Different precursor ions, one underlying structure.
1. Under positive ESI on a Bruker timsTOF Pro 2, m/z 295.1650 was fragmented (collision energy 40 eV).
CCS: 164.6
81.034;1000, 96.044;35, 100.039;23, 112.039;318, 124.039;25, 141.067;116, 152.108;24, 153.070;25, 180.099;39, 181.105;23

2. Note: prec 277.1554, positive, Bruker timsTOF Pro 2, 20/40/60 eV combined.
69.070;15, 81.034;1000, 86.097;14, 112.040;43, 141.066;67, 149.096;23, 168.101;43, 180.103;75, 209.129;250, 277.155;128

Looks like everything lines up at 294.1577 from 295.1650 as [M+H]+, 294.1587 from 277.1554 as [M+H-H2O]+ neutral.
{"formula": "C15H22N2O4", "fragments": "from the [M+H-H2O]+ precursor, 209.129 C11H17N2O2+; 180.103 C10H14NO2+; 168.101 C9H14NO2+; 141.066 C6H9N2O2+; 81.034 C5H5O+", "name": "1-[(furan-2-yl)methyl]-N-(2-hydroxy-2-methylbutyl)-5-oxopyrrolidine-3-carboxamide", "smiles": "CCC(C)(O)CNC(=O)C1CC(=O)N(Cc2ccco2)C1"}
